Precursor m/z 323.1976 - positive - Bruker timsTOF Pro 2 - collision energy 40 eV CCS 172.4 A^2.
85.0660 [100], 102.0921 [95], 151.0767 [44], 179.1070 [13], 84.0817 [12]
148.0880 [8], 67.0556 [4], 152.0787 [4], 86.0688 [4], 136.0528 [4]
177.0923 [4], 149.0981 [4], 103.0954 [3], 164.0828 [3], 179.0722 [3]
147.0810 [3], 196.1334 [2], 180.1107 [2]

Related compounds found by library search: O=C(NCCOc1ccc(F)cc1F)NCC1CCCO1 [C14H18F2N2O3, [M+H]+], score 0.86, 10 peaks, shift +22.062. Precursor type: [M+H]+. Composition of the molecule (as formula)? C17H26N2O4. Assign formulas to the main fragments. 179.1070 C11H15O2+; 151.0767 C9H11O2+; 102.0921 C5H12NO+; 85.0660 C5H9O+; 84.0817 C5H10N+. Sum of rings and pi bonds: 6. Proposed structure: COc1ccc(CCCNC(=O)NCC2CCCO2)cc1OC.
